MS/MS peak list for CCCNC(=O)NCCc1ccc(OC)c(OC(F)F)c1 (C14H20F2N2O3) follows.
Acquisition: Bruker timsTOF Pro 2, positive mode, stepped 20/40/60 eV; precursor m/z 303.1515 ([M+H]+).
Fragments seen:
Large (over 30%): [91.0546 [C7H7+]	151.0762	194.0818 [C10H12NO3+]	263.1394 [C14H19N2O3+]]
Medium (5 to 30%): [77.0389 [C6H5+]	90.0716	103.0547 [C8H7+]	105.0703 [C8H9+]	119.0495 [C8H7O+]	120.0807 [C8H10N+]	133.0654	136.0522 [C8H8O2+]	150.0917 [C9H12NO+]	161.0602 [C10H9O2+]	178.0865 [C10H12NO2+]	201.0726 [C10H11F2O2+]]
